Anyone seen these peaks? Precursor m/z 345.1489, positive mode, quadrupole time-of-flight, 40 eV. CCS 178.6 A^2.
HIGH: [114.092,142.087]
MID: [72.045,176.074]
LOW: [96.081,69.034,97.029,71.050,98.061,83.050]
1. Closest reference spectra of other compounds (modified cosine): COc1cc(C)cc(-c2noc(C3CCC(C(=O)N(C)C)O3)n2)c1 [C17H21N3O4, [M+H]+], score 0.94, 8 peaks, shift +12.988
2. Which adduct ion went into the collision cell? [M+H]+
3. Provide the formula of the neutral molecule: C15H24N2O5S
4. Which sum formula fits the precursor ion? C15H25N2O5S+
5. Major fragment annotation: 142.087 C7H12NO2+, 114.092 C6H12NO+, 72.045 C3H6NO+
6. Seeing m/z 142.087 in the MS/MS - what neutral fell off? C8H13NO3S
7. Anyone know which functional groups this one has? amide, sulfone
8. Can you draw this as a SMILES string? CN(C)C(=O)C1CCC(C(=O)N(C2CC2)C2CCS(=O)(=O)C2)O1
